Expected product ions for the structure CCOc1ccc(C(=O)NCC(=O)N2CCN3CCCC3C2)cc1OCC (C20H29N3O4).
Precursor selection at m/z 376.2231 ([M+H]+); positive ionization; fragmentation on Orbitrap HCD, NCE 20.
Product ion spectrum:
376.2228:6[C20H30N3O4+] 250.1074:14[C13H16NO4+] 193.0859:21[C11H13O3+] 127.1228:100[C7H15N2+]
